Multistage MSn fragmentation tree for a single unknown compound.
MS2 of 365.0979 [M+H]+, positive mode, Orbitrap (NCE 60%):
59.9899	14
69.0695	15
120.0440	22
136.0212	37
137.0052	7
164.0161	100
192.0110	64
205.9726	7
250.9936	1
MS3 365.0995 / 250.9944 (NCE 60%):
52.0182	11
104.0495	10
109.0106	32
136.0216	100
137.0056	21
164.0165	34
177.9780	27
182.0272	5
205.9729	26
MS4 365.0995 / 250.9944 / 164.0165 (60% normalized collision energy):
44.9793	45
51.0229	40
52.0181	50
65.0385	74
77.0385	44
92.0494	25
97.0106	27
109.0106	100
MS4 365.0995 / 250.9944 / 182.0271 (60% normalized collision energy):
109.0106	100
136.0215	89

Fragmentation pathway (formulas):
C17H21N2O3S2+, minus C7H14O gives C10H7N2O2S2+, minus C2HNOS gives C8H6NOS+
{"formula": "C17H20N2O3S2", "smiles": "C1CCC(NC(=S)Nc2scc(-c3ccco3)c2C(=O)OCC)C1"}
